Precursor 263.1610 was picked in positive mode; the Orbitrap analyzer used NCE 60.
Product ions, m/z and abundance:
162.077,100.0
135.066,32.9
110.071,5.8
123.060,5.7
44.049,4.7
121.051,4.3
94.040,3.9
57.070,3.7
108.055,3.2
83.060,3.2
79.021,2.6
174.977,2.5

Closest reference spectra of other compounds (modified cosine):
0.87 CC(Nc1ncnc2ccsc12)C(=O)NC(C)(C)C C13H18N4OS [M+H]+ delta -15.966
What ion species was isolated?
[M+H]+
Monoisotopic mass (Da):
262.1542
Molecular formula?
C12H18N6O
Composition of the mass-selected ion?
C12H19N6O+
Formula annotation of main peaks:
162.077 C7H8N5+; 121.051 C5H5N4+; 57.070 C4H9+; 44.049 C2H6N+
Structural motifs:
amide, imidazole, pyrimidine
Can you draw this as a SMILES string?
CC(Nc1ncnc2nc[nH]c12)C(=O)NC(C)(C)C
